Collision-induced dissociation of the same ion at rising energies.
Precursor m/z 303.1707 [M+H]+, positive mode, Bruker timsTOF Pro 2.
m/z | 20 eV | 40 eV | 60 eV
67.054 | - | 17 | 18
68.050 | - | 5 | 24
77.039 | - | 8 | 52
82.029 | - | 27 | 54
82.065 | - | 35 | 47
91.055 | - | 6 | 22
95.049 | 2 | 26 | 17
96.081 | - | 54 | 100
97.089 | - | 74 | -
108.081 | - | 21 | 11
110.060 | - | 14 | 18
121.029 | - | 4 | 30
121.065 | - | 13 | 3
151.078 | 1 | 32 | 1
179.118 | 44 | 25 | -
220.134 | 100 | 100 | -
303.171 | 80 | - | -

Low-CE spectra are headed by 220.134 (C13H18NO2+); high-CE spectra are headed by 96.081 (C6H10N+).
Question: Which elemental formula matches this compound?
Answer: C17H22N2O3
Question: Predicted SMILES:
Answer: COc1ccccc1OCCN1CCCC1c1cc(C)no1
